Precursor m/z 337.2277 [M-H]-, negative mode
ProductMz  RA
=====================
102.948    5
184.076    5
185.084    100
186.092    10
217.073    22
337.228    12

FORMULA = C22H30N2O
RDBE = 9
CLASS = Organoheterocyclic compounds / Quinolines and derivatives
SMILES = Cc1[nH]c2c(C)cccc2c(=O)c1CN1CC2(C)CC1CC(C)(C)C2
NAME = 2,8-dimethyl-3-[(1,3,3-trimethyl-6-azabicyclo[3.2.1]oct-6-yl)methyl]-4-quinolinol
INSTRUMENT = Orbitrap ID-X
COLLISION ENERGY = NCE 60%
